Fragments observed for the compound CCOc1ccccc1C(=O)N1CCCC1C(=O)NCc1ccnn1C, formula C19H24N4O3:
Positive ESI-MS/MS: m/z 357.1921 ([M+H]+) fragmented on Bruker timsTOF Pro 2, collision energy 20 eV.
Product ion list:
Mass,Relative intensity,label
357.193,3.7,C19H25N4O3+
246.113,30.8,C14H16NO3+
218.118,39.5,C13H16NO2+
149.060,100.0,C9H9O2+
121.065,8.1,C8H9O+
95.061,3.2,C5H7N2+
CCS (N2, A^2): 180.5
